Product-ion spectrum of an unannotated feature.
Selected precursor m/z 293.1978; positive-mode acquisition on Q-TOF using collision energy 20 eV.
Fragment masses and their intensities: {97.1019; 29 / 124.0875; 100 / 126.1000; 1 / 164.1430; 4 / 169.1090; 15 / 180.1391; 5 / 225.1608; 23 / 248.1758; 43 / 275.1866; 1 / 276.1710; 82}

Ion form [M+H]+; neutral M computed as 293.1978 - 1.0073 = 292.1905.
Note: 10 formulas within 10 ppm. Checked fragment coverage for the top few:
C15H24N4O2 +2.0 ppm, 100%
C13H29N2O3P -3.6 ppm, 89%
C8H21FN10O +7.3 ppm, 100%
Result: C15H24N4O2 (+2.0 ppm, RDBE 6). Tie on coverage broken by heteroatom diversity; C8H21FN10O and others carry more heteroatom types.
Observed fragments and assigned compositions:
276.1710 C15H22N3O2+, loss of ammonia (H3N)
248.1758 C14H22N3O+, loss of formamide (or NH3 + CO) (CH3NO)
225.1608 C12H21N2O2+, loss of C3H4N2
124.0875 C6H10N3+, loss of C9H15NO2
97.1019 C7H13+, loss of C8H12N4O2
Putative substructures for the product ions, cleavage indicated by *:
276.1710 *C(=O)C(C)(Cn1cccn1)NC(=O)C1CCCCCC1
248.1758 *C(C)(Cn1cccn1)NC(=O)C1CCCCCC1
225.1608 *CC(C)(NC(=O)C1CCCCCC1)C(N)=O
124.0875 *NC(*)(C)Cn1cccn1
Correct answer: C1CCCCCC1C(=O)NC(C)(Cn1cccn1)C(N)=O with formula C15H24N4O2
